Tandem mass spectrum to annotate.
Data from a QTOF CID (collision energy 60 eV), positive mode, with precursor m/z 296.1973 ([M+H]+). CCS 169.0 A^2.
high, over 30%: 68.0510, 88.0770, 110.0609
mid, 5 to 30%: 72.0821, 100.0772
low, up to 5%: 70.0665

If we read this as [M+H]+, the neutral should be 296.1973 - 1.0073 = 295.1900 Da.
For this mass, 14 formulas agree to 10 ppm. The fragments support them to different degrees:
C8H25N9OS -0.9 ppm, 72%
C15H25N3O3 +1.5 ppm, 100%
C9H26N7O2P +5.0 ppm, 72%
C8H22FN9O2 +6.7 ppm, 100%
Result: C15H25N3O3 (+1.5 ppm, RDBE 5). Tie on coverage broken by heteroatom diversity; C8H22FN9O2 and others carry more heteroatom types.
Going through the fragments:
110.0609 C6H8NO+, loss of C9H18N2O2
100.0772 C5H10NO+, loss of C10H16N2O2; methylene-morpholinium
88.0770 C4H10NO+, loss of C11H16N2O2
72.0821 C4H10N+, loss of C11H16N2O3; valine immonium
68.0510 C4H6N+, loss of C11H20N2O3
The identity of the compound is Cc1noc(C)c1CNC(C(=O)N1CCOCC1)C(C)C, formula C15H25N3O3.
Exact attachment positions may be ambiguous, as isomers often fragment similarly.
